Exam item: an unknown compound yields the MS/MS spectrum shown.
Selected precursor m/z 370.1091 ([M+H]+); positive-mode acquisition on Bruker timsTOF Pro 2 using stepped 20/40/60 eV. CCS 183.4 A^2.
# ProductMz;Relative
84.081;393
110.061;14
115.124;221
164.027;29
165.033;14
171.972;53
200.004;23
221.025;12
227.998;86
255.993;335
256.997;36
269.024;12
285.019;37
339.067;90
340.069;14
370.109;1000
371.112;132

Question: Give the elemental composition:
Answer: C17H21Cl2N3O2
Question: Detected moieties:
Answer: amide; lactam; secondary amine; benzene ring; piperidine; aryl chloride
Question: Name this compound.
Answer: 1-(2,5-dichlorophenyl)-3-[3-(methylamino)piperidine-1-carbonyl]pyrrolidin-2-one
Question: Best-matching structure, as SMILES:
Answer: CNC1CCCN(C(=O)C2CCN(c3cc(Cl)ccc3Cl)C2=O)C1
